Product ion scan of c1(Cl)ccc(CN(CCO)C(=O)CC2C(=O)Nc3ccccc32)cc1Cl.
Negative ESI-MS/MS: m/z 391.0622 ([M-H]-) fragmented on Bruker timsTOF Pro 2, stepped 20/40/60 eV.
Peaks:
116.0499 (175) "C8H6N-"
128.0500 (49) "C9H6N-"
132.0444 (20) "C8H6NO-"
144.0450 (377) "C9H6NO-"
146.0607 (111) "C9H8NO-"
172.0402 (320) "C10H6NO2-"
373.0506 (36) "C19H15Cl2N2O2-"
391.0623 (999) "C19H17Cl2N2O3-"
CCS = 186.1
